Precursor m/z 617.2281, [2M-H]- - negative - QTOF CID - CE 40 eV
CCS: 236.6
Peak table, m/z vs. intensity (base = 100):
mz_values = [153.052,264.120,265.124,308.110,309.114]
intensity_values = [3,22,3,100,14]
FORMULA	C16H17F2NO3
SMILES	O=C(O)C1CCCN(C(=O)C2CC2c2ccc(F)c(F)c2)C1
